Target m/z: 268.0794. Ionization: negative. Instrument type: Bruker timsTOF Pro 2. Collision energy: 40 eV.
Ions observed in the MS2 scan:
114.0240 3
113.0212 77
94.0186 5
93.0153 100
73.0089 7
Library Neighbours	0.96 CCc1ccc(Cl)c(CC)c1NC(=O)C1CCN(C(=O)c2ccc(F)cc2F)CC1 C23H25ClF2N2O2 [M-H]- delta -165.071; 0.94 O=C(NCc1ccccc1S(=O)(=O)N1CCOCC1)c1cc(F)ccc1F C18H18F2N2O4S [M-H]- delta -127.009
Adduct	[M-H]-
Neutral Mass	269.0863
Candidate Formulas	C13H13F2NO3 (+1.2 ppm), C10H18Cl2FN3 (+1.8 ppm), C8H14ClF2N5O (+4.4 ppm), C8H16FN3O4S (+7.9 ppm); 23 CHNOPSFCl formulas within 10 ppm
Formula	C13H13F2NO3
Rdbe	7
Smiles	CC1C(C(=O)O)CCN1C(=O)c1c(F)cccc1F
